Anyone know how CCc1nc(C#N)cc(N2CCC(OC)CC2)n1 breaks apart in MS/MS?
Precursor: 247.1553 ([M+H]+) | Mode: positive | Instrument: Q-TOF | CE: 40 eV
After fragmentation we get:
79.0295	8
81.0453	2
93.0451	2
106.0404	28
107.0609	2
108.0562	3
134.0721	10
160.0872	5
161.0828	100
173.0830	3
187.0982	3
192.1138	5
215.1299	12
247.1560	49
